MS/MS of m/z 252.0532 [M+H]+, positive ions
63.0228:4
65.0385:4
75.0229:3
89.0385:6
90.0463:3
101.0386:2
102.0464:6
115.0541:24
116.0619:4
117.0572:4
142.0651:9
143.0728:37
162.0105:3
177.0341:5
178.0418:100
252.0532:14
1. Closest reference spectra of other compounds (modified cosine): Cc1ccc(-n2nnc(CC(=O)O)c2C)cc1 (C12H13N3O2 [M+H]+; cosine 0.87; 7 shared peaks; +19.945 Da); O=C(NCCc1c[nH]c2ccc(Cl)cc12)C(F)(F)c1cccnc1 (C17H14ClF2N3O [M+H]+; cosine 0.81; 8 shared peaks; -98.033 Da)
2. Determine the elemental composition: C11H10ClN3O2
3. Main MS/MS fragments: 75.0229 C6H3+
4. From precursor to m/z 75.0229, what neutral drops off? C5H8ClN3O2
5. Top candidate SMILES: O=C(O)Cc1nnn(-c2cccc(Cl)c2)c1C
6. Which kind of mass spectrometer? Orbitrap ID-X, MSn scans merged into one pseudo-MS2
7. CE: merged NCE 20/30/40/60
